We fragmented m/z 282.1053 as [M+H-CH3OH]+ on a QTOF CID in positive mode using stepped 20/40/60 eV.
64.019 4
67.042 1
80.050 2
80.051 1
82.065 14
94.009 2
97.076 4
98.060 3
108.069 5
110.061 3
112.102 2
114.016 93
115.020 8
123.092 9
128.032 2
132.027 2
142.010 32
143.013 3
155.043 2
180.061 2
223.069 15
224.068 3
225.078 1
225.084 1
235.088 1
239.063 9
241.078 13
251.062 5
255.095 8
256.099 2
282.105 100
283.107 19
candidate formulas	C9H23N5O3S2 (0.0 ppm), C15H21FNO3P (-0.2 ppm), C14H17F2N3O3 (+1.4 ppm), C9H18ClF2N7O (+4.1 ppm), C10H24N3O4PS (+5.5 ppm); 35 CHNOPSFCl formulas within 10 ppm
formula	C14H17F2N3O3
precursor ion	C13H14F2N3O2+
fragments	241.078 C11H11F2N2O2+; 223.069 C11H9F2N2O+; 142.010 C6H2F2NO+; 114.016 C5H2F2N+; 82.065 C5H8N+
smiles	Fc1cc(F)cnc1C(=O)N1CCCC1(COC)C(=O)NC
name	1-(3,5-difluoropyridine-2-carbonyl)-2-(methoxymethyl)-N-methylpyrrolidine-2-carboxamide
